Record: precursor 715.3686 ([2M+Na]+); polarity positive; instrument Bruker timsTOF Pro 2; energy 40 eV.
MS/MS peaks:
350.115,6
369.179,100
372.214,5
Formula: C19H26N2O4
